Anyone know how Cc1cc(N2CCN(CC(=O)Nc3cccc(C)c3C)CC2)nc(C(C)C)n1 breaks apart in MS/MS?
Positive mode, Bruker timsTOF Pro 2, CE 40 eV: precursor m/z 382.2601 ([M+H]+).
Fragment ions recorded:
82.0653[67] 137.1077[44] 152.1190[119] 163.1113[29] 164.1189[46] 165.1265[29] 178.1347[1000] 190.1341[25] 204.1504[344] 205.1486[71] 206.1636[24] 207.1623[35] 233.1767[226] 382.2605[410]
